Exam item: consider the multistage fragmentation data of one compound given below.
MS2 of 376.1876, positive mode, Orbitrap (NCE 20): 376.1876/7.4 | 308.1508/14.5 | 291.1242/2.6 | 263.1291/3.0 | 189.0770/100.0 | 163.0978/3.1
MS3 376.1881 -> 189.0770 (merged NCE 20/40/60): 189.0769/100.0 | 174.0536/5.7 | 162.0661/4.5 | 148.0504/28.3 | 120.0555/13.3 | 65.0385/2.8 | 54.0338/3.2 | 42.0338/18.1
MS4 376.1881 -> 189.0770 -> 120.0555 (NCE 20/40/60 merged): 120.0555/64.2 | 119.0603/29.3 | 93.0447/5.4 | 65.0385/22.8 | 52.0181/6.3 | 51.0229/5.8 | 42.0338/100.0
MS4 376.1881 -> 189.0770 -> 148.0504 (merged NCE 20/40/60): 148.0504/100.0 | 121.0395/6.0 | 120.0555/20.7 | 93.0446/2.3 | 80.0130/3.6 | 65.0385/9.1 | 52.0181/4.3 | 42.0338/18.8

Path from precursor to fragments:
C20H22N7O+ -(C11H13N3)-> C9H9N4O+ -(C3H3NO)-> C6H6N3+
C20H22N7O+ -(C11H13N3)-> C9H9N4O+ -(C2H3N)-> C7H6N3O+
ADDUCT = [M+H]+
FORMULA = C20H21N7O
SMILES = c1ccc(CNC(=O)c2cn(C)nc2-c2cnn(C)c2)cc1Cn1cccn1
